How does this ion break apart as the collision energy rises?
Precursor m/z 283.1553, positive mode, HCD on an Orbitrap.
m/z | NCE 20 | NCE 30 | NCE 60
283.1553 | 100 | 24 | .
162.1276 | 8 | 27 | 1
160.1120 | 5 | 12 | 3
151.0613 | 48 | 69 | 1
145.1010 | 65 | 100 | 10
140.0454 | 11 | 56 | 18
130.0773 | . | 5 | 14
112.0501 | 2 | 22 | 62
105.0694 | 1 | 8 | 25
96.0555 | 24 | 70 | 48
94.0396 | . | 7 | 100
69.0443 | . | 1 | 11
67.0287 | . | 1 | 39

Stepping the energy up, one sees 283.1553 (C16H19N4O+) lose its lead to 94.0396 (C4H4N3+).
ADDUCT	[M+H]+
FRAGMENTS	162.1276 C11H16N+, 160.1120 C11H14N+, 151.0613 C6H7N4O+, 145.1010 C11H13+, 130.0773 C10H10+, 105.0694 C8H9+, 96.0555 C4H6N3+, 94.0396 C4H4N3+
FORMULA	C16H18N4O
SMILES	c1cnc(C(=O)N2CCC(c3ccccc3C)C2)c(N)n1
